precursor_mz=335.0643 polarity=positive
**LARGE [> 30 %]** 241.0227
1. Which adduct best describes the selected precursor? [M+H]+
2. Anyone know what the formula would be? C16H9F3N2O3
3. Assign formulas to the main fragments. 241.0227 C10H4F3N2O2+
4. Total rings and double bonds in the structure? 12
5. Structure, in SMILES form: O=C(Oc1ccccc1)c1ccc(-c2noc(C(F)(F)F)n2)cc1
6. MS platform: Bruker timsTOF Pro 2
7. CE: 20 eV
8. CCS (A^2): 174.0
